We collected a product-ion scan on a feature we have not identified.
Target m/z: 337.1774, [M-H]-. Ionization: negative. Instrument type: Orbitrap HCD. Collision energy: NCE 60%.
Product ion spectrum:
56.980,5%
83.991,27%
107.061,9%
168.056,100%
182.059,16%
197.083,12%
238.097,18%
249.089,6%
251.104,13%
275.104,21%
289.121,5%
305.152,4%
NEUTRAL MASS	338.1855
PRECURSOR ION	C18H21N6O-
FRAGMENTS	275.104 C15H11N6-; 251.104 C13H11N6-; 249.089 C13H9N6-
FORMULA	C18H22N6O
RDBE	11
GROUPS	methoxy, aniline nitrogen, benzene ring, piperidine, pyrazole
SMILES	COC1CCN(c2nnc(-c3cc(-c4ccccc4)n[nH]3)n2C)CC1
